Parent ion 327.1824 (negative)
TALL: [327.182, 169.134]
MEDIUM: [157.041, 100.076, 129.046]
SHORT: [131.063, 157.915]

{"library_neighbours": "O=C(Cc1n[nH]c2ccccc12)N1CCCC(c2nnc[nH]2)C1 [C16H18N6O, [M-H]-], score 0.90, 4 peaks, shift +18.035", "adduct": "[M-H]-", "candidate_formulas": "C18H24N4O2 (-0.8 ppm), C9H26FN8O2P (-1.1 ppm), C10H26ClFN8O (-1.6 ppm); 29 CHNOPSFCl formulas within 10 ppm", "formula": "C18H24N4O2", "fragments": "169.134 C9H17N2O-; 157.041 C9H5N2O-; 129.046 C8H5N2-; 100.076 C5H10NO-", "smiles": "N1(C(=O)Cc2ccc3cn[nH]c3c2)CCCC(C(=O)NCCC)C1", "instrument": "Bruker timsTOF Pro 2", "collision_energy": "stepped 20/40/60 eV", "ccs": "187.7"}
